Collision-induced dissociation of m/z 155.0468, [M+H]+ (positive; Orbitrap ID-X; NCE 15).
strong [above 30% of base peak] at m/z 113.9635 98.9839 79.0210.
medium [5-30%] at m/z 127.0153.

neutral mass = 154.0395
formula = C4H11O4P
